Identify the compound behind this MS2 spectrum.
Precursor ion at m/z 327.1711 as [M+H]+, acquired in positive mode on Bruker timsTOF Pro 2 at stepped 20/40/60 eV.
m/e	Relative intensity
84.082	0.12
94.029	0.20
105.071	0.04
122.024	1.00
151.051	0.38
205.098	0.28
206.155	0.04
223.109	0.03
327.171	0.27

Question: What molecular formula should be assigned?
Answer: C19H22N2O3
Question: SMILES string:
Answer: O=C(c1cccnc1O)N1CCC(OCCc2ccccc2)CC1
